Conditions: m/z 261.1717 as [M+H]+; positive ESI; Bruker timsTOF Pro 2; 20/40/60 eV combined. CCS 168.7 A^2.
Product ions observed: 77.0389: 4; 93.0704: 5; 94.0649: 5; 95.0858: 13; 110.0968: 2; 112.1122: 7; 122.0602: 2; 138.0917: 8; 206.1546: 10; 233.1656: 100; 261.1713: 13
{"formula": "C14H20N4O", "smiles": "N1(C(=O)C2CCc3[nH]nnc3C2)CC(C2CCC2)C1"}
